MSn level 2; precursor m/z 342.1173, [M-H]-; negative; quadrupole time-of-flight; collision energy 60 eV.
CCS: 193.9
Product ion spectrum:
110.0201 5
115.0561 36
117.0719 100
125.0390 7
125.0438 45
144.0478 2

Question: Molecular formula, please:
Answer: C19H21NO3S
Question: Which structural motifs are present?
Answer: carboxylic acid; amide; benzene ring; pyrrolidine; thiophene
Question: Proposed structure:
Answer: CCc1sc(C(=O)N2CC(C(=O)O)C(c3ccccc3)C2)cc1C
